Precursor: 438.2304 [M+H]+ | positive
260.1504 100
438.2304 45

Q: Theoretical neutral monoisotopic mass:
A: 437.2227
Q: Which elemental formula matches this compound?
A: C24H28FN5O2
Q: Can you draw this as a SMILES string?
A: Cc1cc(C)nc(-n2nc(C)c(CC(=O)NC3(c4ccc(F)cc4)CCOCC3)c2C)n1
Q: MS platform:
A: Orbitrap ID-X
Q: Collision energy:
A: 20% (normalized)
